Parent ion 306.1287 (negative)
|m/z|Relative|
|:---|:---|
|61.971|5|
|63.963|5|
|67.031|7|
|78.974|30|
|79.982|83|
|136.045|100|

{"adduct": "[M-H]-", "neutral_mass": "307.1354", "formula": "C15H21N3O2S", "smiles": "CCCCS(=O)(=O)NCc1ccccc1Cn1cccn1", "instrument": "Bruker timsTOF Pro 2", "collision_energy": "40 eV", "ccs": "172.3"}
